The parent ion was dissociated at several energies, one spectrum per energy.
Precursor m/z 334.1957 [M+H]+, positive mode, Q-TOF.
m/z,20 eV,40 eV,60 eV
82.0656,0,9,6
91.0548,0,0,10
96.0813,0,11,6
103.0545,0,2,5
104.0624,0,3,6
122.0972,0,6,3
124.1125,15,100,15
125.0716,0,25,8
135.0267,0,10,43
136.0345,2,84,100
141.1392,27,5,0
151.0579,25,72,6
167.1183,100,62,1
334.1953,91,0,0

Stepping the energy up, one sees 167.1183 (C9H15N2O+) lose its lead to 136.0345 (C8H8S+).
{"fragments": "167.1183 C9H15N2O+; 151.0579 C9H11S+; 141.1392 C8H17N2+; 136.0345 C8H8S+; 135.0267 C8H7S+; 125.0716 C6H9N2O+; 124.1125 C8H14N+; 96.0813 C6H10N+", "formula": "C18H27N3OS", "name": "3-[(1R)-1-[2-(methylsulfanyl)phenyl]ethyl]-1-[1-(prop-2-en-1-yl)piperidin-4-yl]urea", "smiles": "C=CCN1CCC(NC(=O)NC(C)c2ccccc2SC)CC1"}
